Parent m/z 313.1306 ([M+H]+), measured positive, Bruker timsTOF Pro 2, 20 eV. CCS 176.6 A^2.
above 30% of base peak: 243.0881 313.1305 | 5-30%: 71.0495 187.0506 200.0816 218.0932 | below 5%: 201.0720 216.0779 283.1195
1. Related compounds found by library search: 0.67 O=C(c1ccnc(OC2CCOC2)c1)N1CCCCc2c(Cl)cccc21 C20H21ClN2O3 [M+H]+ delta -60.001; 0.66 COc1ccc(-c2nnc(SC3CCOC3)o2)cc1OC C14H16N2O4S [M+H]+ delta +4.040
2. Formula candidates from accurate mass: C15H24Cl2F2 (+3.2 ppm), C16H16N4O3 (+3.5 ppm), C8H17F5N4O3 (+4.0 ppm), C12H21FO8 (+4.1 ppm); 41 CHNOPSFCl formulas within 10 ppm
3. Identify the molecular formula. C16H16N4O3
4. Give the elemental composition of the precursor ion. C16H17N4O3+
5. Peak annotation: 243.0881 C12H11N4O2+; 71.0495 C4H7O+
6. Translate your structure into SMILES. Cc1noc2nc(C3CC3)cc(-c3nc(C4CCOC4)no3)c12
